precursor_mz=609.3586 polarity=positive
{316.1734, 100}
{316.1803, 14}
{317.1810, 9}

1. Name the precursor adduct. [2M+Na]+
2. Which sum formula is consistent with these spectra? C14H23N5O2
3. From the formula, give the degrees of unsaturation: 6
4. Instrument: Bruker timsTOF Pro 2
5. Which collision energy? 20 eV
6. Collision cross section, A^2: 252.9
